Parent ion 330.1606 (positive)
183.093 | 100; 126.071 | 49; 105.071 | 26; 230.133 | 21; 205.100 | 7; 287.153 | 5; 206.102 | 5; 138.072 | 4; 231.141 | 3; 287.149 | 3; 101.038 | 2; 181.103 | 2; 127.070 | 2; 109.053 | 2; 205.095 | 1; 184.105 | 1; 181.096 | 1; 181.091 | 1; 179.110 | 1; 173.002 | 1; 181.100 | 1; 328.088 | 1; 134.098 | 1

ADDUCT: [M+H]+
CANDIDATE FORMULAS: C18H20FN3O2 (-1.9 ppm), C12H28ClN3O3S (-2.0 ppm), C17H25ClFNO2 (-7.5 ppm); 40 CHNOPSFCl formulas within 10 ppm
FORMULA: C18H20FN3O2
FRAGMENTS: 183.093 C9H12FN2O+, 138.072 C8H9FN+, 126.071 C7H9FN+
RDBE: 10
GROUPS: amide; urea; benzene ring; aryl fluoride
NAME: N-(5-fluoro-2-methylphenyl)-2-({[(4-methylphenyl)methyl]carbamoyl}amino)acetamide
SMILES: Cc1ccc(CNC(=O)NCC(=O)Nc2cc(F)ccc2C)cc1
INSTRUMENT: Bruker timsTOF Pro 2
COLLISION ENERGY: 20 eV
CCS: 249.6
